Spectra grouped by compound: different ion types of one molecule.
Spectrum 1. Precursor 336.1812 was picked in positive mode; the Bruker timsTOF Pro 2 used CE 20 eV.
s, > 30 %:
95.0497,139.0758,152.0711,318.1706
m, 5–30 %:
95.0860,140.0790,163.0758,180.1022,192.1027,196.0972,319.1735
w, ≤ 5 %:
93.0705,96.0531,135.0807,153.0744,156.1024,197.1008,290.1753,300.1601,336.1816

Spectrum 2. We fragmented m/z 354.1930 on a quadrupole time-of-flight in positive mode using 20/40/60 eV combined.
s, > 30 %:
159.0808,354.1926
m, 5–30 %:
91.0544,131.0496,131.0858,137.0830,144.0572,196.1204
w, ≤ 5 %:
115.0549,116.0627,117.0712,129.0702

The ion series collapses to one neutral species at 353.1845 from 336.1812 as [M+H-H2O]+, 353.1857 from 354.1930 as [M+H]+.
formula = C19H23N5O2
fragments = from the [M+H]+ precursor, 159.0808 C11H11O+; 137.0830 C6H9N4+; 131.0858 C10H11+; 131.0496 C9H7O+; 91.0544 C7H7+
smiles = CN(Cc1c(CC)oc2ccccc12)C(=O)C1Cn2c(C)nnc2CN1
